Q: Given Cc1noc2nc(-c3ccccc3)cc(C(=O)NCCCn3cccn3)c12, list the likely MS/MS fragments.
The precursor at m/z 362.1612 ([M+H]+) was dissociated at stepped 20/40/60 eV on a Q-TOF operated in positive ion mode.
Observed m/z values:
- 78.0340/99 (C5H4N+)
- 81.0447/210 (C4H5N2+)
- 106.0289/79
- 109.0764/999 (C6H9N2+)
- 209.0714/193 (C13H9N2O+)
- 237.0663/311 (C14H9N2O2+)
- 294.1239/385 (C17H16N3O2+)
- 362.1614/340 (C20H20N5O2+)
